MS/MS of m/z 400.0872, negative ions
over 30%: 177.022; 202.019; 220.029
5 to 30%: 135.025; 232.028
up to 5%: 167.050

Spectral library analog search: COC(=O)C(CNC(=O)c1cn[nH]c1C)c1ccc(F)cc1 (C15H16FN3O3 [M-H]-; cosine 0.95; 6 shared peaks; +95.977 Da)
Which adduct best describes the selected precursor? [M-H]-
Give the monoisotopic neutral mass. 401.0942
Formula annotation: C20H17ClFN3O3
What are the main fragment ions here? 232.028 C11H7ClN3O-, 220.029 C10H7ClN3O-, 177.022 C9H6ClN2-
Structural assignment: c1cc(C(CNC(=O)c2c[nH]nc2-c2ccc(Cl)cc2)C(=O)OC)ccc1F
What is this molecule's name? methyl 3-{[3-(4-chlorophenyl)-1H-pyrazol-4-yl]formamido}-2-(4-fluorophenyl)propanoate
Instrument: Bruker timsTOF Pro 2
Which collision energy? 40 eV
Collision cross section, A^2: 198.0
